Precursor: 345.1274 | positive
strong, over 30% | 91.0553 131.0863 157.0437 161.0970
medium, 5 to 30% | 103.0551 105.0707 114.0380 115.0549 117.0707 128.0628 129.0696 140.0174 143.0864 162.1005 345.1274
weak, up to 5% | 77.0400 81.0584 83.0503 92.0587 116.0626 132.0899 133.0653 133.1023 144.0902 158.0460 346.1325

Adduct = [M+H]+
Neutral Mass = 344.1195
Candidate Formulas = C11H20N8OS2 (-0.1 ppm), C18H17F5O (+0.5 ppm), C18H20N2O3S (+1.9 ppm), C15H18F6O2 (-2.8 ppm), C10H25ClN6OS2 (-5.4 ppm); 81 CHNOPSFCl formulas within 10 ppm
Formula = C18H20N2O3S
Fragments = 161.0970 C11H13O+; 157.0437 C6H9N2OS+; 91.0553 C7H7+
Smiles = s1c(C(N)=O)cc(NC(=O)C2(c3ccccc3)CCOCC2)c1C
Instrument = Bruker timsTOF Pro 2
Collision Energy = stepped 20/40/60 eV
Ccs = 181.5
